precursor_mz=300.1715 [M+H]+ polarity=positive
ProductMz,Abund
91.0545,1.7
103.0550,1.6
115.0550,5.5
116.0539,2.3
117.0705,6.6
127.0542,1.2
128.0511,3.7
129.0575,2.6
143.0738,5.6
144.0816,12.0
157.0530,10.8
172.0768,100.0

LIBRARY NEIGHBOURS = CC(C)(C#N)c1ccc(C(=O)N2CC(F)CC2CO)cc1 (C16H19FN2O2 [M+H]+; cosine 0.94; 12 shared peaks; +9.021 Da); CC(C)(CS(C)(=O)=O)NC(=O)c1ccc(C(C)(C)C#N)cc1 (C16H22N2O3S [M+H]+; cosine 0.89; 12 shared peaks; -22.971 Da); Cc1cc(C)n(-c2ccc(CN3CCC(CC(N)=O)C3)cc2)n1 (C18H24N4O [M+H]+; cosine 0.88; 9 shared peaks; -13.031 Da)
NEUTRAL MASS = 299.1634
FORMULA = C17H21N3O2
FRAGMENTS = 172.0768 C11H10NO+; 157.0530 C10H7NO+; 144.0816 C10H10N+; 143.0738 C10H9N+; 117.0705 C9H9+
SMILES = CC1CN(C(=O)c2ccc(C(C)(C)C#N)cc2)CC1C(N)=O
INSTRUMENT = Bruker timsTOF Pro 2
COLLISION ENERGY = 40 eV
CCS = 179.7
